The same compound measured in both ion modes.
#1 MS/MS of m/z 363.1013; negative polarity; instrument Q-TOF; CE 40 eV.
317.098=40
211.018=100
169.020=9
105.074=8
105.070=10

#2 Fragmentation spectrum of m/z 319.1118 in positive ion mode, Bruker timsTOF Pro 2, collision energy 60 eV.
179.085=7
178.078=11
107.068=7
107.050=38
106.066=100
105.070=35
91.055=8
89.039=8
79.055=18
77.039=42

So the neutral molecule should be 318.1031 from 363.1013 as [M+HCOO]-; 318.1045 from 319.1118 as [M+H]+.
FORMULA: C16H18N2O3S
FRAGMENTS: from the [M+H]+ precursor, 106.066 C7H8N+, 105.070 C8H9+, 89.039 C7H5+, 79.055 C6H7+, 77.039 C6H5+
SMILES: Cc1ccccc1CC(=O)NCc1ccc(S(N)(=O)=O)cc1
